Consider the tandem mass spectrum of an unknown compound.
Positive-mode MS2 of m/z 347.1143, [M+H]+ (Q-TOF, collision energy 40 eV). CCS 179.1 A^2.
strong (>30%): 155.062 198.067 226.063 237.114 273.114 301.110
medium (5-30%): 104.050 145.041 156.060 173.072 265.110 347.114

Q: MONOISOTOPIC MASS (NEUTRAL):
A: 346.1066
Q: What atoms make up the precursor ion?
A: C19H15N4O3+
Q: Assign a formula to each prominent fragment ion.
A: 301.110 C18H13N4O+; 273.114 C17H13N4+
Q: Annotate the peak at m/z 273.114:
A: C17H13N4+
Q: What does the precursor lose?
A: CH2O2 (formic acid (or H2O + CO)) to 301.110
Q: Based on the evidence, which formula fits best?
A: C19H14N4O3
Q: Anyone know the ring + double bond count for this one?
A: 15
Q: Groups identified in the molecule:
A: carboxylic acid; benzene ring; pyrimidine
Q: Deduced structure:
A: c1ccc2nc(CCC(=O)O)n3nc(-c4ccccc4)c(=O)nc3c2c1
